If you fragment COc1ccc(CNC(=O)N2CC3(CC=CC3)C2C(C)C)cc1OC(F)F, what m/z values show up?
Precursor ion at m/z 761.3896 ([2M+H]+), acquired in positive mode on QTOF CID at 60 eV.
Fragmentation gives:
85.0402,0.021; 93.0705,0.025; 107.0860,0.034; 121.1015,0.039; 135.1171,0.059; 136.0759,0.053; 136.1127,0.023; 152.1438,0.061; 178.1229,0.222; 187.0570,1.000; 381.1982,0.116
Collision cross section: 267.0
